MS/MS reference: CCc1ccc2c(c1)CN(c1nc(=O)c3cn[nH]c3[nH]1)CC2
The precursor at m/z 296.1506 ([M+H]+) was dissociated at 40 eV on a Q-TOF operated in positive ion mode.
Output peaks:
Ion m/z: 91.055, 105.071, 110.036, 115.054, 116.062, 117.071, 122.035, 133.102, 135.031, 142.066, 145.102, 162.129, 164.058, 170.097, 176.057, 250.085, 251.092, 264.101, 279.125, 296.151
I: 35, 107, 32, 74, 39, 502, 44, 108, 1000, 39, 100, 46, 864, 56, 147, 50, 52, 106, 133, 102
assignment: C7H7+, C8H9+, -, C9H7+, C9H8+, C9H9+, -, C10H13+, C5H3N4O+, C10H8N+, C11H13+, C11H16N+, C6H6N5O+, -, C7H6N5O+, C14H10N4O+, C14H11N4O+, C15H12N4O+, C16H15N4O+, C16H18N5O+
